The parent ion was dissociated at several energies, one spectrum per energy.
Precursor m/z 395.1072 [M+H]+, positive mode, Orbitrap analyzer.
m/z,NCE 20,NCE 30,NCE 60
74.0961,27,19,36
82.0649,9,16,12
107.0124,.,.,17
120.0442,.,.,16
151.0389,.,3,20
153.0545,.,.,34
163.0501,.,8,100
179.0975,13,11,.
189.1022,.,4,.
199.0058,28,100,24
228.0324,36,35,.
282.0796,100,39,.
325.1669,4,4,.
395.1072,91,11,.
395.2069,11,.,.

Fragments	282.0796 C13H16NO4S+; 228.0324 C9H10NO4S+; 199.0058 C8H7O4S+; 179.0975 C10H12FN2+; 120.0442 C7H6NO+; 107.0124 C6H3O2+; 82.0649 C5H8N+; 74.0961 C4H12N+
Formula	C18H19FN2O5S
Name	2-{[1-(2,3-dihydro-1,4-benzodioxine-6-sulfonyl)pyrrolidin-3-yl]methoxy}-5-fluoropyridine
Smiles	c1nc(OCC2CCN(S(=O)(=O)c3ccc4c(c3)OCCO4)C2)ccc1F
